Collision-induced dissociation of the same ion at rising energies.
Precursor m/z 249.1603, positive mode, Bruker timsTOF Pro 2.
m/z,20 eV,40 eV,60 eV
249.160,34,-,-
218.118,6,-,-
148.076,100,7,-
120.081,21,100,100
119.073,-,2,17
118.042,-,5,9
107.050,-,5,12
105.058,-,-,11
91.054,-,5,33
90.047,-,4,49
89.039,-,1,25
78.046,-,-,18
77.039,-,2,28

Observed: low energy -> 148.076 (C9H10NO+) base peak; high energy -> 120.081 (C8H10N+) base peak.
{"adduct": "[M+H]+", "formula": "C14H20N2O2", "smiles": "CNC(=O)c1ccc(CN(C)C(=O)C(C)C)cc1"}
